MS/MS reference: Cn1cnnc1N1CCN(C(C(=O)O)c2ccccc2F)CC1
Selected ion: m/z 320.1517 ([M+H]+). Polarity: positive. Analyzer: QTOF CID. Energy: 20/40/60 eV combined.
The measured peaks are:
[97.0467]=6|[99.0675]=11|[109.0463]=4|[111.0676]=16|[123.0637]=2|[125.0409]=4|[125.0832]=20|[150.0731]=2
[151.0990]=2|[168.1255]=41|[176.0881]=9|[274.1473]=21|[320.1526]=100
CCS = 167.2
